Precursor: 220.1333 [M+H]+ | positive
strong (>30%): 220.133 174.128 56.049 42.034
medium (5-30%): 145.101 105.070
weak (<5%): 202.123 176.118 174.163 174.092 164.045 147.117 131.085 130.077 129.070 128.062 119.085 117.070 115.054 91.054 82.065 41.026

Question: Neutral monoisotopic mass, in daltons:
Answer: 219.1259
Question: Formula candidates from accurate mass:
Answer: C13H17NO2 (+0.4 ppm), C6H17N7S (-2.7 ppm), C8H18ClN5 (+4.3 ppm); 4 CHNOPSFCl formulas within 5 ppm
Question: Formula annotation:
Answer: C13H17NO2
Question: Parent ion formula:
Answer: C13H18NO2+
Question: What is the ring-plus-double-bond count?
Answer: 6
Question: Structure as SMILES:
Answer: c1(C2(C(=O)O)CCNCC2)ccc(C)cc1
Question: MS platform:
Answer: Orbitrap ID-X, MSn scans merged into one pseudo-MS2
Question: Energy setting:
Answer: merged NCE 20/30/40/60
